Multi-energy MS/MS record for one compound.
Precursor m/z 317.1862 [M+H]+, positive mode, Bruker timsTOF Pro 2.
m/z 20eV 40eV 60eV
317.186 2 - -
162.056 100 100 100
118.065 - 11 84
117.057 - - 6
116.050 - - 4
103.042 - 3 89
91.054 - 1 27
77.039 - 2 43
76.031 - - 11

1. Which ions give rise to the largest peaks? 162.056 C9H8NO2+, 118.065 C8H8N+, 103.042 C7H5N+, 91.054 C7H7+, 77.039 C6H5+, 76.031 C6H4+
2. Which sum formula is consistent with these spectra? C18H24N2O3
3. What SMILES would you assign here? Cn1c(=O)oc2cc(CNC3CCOC4(CCCC4)C3)ccc21
